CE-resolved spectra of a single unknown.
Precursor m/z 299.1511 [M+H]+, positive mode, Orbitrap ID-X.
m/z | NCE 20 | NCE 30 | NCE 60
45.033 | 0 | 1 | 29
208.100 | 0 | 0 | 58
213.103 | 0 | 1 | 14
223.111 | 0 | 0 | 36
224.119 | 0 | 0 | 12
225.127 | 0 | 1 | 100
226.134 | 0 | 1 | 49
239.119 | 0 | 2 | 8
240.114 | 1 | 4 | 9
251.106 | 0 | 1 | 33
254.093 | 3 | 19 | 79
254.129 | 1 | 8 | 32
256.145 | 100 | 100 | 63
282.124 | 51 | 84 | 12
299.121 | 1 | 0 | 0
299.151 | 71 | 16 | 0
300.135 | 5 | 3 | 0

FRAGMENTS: 282.124 C16H16N3O2+, 256.145 C15H18N3O+, 254.129 C15H16N3O+, 254.093 C14H12N3O2+, 251.106 C15H13N3O+, 226.134 C14H16N3+, 224.119 C14H14N3+, 213.103 C13H13N2O+
FORMULA: C16H18N4O2
SMILES: COCc1cncc(-c2cnc3c(c2)CCCN3C(N)=O)c1
